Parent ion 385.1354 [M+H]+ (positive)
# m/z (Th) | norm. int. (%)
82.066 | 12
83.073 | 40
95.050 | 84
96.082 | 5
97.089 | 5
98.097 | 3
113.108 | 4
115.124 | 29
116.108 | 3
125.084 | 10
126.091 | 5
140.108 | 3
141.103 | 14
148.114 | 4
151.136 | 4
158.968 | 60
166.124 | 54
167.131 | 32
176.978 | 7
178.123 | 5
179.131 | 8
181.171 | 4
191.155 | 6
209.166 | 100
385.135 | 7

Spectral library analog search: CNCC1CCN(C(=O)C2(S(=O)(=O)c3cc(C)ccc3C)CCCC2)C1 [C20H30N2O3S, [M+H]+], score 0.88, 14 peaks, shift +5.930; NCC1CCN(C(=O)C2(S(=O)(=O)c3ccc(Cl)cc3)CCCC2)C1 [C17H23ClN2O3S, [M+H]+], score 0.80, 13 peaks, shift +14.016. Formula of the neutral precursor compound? C18H25ClN2O3S. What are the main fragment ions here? 209.166 C12H21N2O+, 167.131 C10H17NO+, 166.124 C10H16NO+, 158.968 C6H4ClOS+, 141.103 C7H13N2O+, 115.124 C6H15N2+, 95.050 C6H7O+, 83.073 C5H9N+. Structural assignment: CNCC1CCN(C(=O)C2(S(=O)(=O)c3ccc(Cl)cc3)CCCC2)C1. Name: ({1-[1-(4-chlorobenzenesulfonyl)cyclopentanecarbonyl]pyrrolidin-3-yl}methyl)(methyl)amine. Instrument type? Bruker timsTOF Pro 2. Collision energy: 40 eV. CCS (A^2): 184.0.
